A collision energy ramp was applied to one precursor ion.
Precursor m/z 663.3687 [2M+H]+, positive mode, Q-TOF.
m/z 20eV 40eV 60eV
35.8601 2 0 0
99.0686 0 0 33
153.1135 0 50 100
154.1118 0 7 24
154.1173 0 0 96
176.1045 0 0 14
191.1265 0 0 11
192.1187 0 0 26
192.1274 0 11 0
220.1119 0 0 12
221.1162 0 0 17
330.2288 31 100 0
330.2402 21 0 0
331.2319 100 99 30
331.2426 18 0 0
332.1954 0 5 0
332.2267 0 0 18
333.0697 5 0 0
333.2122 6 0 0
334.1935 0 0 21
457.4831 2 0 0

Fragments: 192.1187 C12H15FN+; 153.1135 C7H13N4+
Formula: C17H22FN5O
Smiles: Cn1cnnc1CNC(=O)C1CCCN(Cc2cccc(F)c2)C1
